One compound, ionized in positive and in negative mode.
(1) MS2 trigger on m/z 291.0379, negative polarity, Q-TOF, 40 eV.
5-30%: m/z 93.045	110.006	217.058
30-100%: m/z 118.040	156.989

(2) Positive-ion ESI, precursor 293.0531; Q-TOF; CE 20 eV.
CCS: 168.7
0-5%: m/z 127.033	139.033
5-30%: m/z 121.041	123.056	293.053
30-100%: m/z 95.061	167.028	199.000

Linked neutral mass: 292.0452 from 291.0379 as [M-H]-, 292.0458 from 293.0531 as [M+H]+
{"formula": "C12H12N4OS2", "fragments": "from the [M+H]+ precursor, 199.000 C7H7N2OS2+; 167.028 C7H7N2OS+; 123.056 C6H7N2O+; 121.041 C6H5N2O+; 95.061 C5H7N2+", "smiles": "O=C(CSc1nnc(C2CC2)s1)Nc1ccncc1", "name": "2-[(5-cyclopropyl-1,3,4-thiadiazol-2-yl)sulfanyl]-N-(pyridin-4-yl)acetamide"}
